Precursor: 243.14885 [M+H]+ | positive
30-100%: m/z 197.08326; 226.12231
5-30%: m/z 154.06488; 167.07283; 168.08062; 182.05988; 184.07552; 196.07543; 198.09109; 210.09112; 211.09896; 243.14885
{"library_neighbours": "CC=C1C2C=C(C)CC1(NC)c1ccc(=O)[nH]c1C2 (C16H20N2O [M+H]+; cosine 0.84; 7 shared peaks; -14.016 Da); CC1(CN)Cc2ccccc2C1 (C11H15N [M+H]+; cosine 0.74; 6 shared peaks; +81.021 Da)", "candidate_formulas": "C15H18N2O (-1.4 ppm), C10H18F4N2 (+4.0 ppm), C8H15FN8 (+5.0 ppm); 4 CHNOPSFCl formulas within 5 ppm", "formula": "C15H18N2O", "fragments": "226.12231 C15H16NO+, 211.09896 C14H13NO+, 198.09109 C13H12NO+, 197.08326 C13H11NO+, 184.07552 C12H10NO+", "np_class": "Alkaloids; Pseudoalkaloids", "smiles": "c1(=O)ccc2c([nH]1)CC1C=C(C)CC2(N)C1=CC", "name": "Huperzine A", "reported_from": "Huperzia serrata, Phlegmariurus varius and 19 more", "instrument": "Orbitrap ID-X, MSn scans merged into one pseudo-MS2", "collision_energy": "NCE 20/30/40/60 merged"}
